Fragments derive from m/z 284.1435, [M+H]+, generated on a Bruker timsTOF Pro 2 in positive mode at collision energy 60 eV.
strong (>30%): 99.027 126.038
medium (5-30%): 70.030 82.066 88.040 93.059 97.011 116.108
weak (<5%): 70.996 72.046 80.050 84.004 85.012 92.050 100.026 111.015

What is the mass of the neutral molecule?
283.1354
Formula:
C13H21N3O2S
Equivalents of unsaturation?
5
Best-matching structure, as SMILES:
C1CN(C(=O)NCc2ncc(CC)s2)C(CC)CO1
Which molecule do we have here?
3-ethyl-N-[(5-ethyl-1,3-thiazol-2-yl)methyl]morpholine-4-carboxamide
